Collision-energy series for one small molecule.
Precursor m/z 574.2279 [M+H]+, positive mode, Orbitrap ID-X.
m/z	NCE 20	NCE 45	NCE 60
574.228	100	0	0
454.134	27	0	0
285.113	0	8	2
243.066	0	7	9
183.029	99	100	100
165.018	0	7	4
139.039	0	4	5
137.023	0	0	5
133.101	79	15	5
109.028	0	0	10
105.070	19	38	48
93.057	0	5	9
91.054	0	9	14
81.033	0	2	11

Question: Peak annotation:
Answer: 454.134 C24H24NO6S+; 133.101 C10H13+; 109.028 C6H5O2+; 105.070 C8H9+; 91.054 C7H7+; 81.033 C5H5O+
Question: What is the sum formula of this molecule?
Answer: C33H35NO6S
Question: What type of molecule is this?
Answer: Benzene and substituted derivatives / Anilides
Question: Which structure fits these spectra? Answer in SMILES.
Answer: O=C(Nc1ccc(S(=O)(=O)c2ccccc2C(C)(C)C)cc1)c1cc(Cc2ccccc2C(C)C)c(O)c(O)c1O
Question: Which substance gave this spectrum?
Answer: TW-37
